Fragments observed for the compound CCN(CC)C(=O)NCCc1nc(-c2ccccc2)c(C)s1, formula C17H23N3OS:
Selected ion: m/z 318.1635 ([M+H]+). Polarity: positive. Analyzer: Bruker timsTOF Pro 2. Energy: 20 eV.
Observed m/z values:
- (74.097 0.08) "C4H12N+"
- (202.069 0.06) "C12H12NS+"
- (245.075 1.00) "C13H13N2OS+"
- (247.072 0.05)
Ion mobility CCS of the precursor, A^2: 175.1
